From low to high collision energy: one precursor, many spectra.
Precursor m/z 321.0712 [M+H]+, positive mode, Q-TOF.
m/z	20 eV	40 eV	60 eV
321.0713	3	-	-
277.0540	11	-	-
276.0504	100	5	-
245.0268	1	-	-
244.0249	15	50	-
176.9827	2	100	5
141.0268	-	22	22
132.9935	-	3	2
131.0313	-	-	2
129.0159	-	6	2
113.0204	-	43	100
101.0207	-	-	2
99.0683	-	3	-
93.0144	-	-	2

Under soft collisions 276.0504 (C11H12F2NO3S+) leads; under hard collisions 113.0204 (C6H3F2+) leads.
1. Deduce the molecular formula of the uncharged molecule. C12H14F2N2O4S
2. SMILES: Fc1cccc(S(=O)(=O)N2CC(OC)CC2C(N)=O)c1F
